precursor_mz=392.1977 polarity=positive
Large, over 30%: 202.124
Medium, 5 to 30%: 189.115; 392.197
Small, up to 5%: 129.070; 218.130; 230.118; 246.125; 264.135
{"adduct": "[M+H]+", "candidate_formulas": "C20H26FN3O4 (-0.8 ppm), C23H25N3O3 (+2.1 ppm), C13H23F6N7 (-3.8 ppm), C15H30ClN7OS (-4.3 ppm), C28H25NO (-8.2 ppm); 78 CHNOPSFCl formulas within 10 ppm", "formula": "C23H25N3O3", "fragments": "264.135 C13H18N3O3+; 246.125 C13H16N3O2+; 202.124 C13H16NO+; 189.115 C12H15NO+; 129.070 C10H9+", "smiles": "CCOc1ccc(-c2noc(CN3CCOC4(CCc5ccccc54)C3)n2)cc1", "instrument": "Bruker timsTOF Pro 2", "collision_energy": "20 eV", "ccs": "203.3"}
